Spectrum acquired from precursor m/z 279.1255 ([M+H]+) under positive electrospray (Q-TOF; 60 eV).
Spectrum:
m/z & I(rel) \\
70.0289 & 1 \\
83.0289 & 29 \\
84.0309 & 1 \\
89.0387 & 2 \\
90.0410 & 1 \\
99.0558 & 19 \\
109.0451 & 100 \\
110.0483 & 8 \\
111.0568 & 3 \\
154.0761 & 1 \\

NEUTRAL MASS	278.1179
PRECURSOR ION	C13H16FN4O2+
FRAGMENTS	109.0451 C7H6F+; 99.0558 C4H7N2O+
DIAGNOSTIC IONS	109.0451 = fluorobenzyl
FORMULA	C13H15FN4O2
RDBE	8
GROUPS	urea, benzene ring, aryl fluoride
SMILES	Cc1noc(CCNC(=O)NCc2ccccc2F)n1
